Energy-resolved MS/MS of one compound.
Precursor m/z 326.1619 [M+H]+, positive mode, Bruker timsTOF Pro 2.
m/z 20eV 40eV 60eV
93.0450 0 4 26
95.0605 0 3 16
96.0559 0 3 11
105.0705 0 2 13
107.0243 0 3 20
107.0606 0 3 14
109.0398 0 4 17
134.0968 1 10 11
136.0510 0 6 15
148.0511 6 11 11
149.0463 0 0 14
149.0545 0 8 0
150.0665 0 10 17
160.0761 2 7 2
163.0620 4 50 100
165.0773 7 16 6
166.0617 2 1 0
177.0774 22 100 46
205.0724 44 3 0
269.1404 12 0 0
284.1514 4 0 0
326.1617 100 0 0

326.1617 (C17H20N5O2+) rules the low-energy spectrum, and 163.0620 (C7H7N4O+) rules the high-energy one.
Deduce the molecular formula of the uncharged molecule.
C17H19N5O2
SMILES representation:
Cc1cccc(NC(=O)CN(C)c2ncnc3onc(C)c23)c1C
Any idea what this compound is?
N-(2,3-dimethylphenyl)-2-[methyl({3-methyl-[1,2]oxazolo[5,4-d]pyrimidin-4-yl})amino]acetamide
